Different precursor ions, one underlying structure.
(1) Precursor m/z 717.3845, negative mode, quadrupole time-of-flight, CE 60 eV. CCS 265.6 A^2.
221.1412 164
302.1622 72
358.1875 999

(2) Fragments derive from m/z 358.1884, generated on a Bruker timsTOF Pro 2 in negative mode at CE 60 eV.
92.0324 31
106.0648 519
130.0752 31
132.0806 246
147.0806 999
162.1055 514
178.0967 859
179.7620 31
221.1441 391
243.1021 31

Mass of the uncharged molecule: 359.1959 from 717.3845 as [2M-H]-; 359.1957 from 358.1884 as [M-H]-.
1. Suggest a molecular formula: C18H25N5O3
2. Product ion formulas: from the [M-H]- precursor, 178.0967 C9H12N3O-; 162.1055 C9H12N3-; 106.0648 C7H8N-
3. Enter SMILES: CCc1nc(C(=O)N2CC(c3nc(COC)n[nH]3)C(C3CC3)C2)c(C)o1
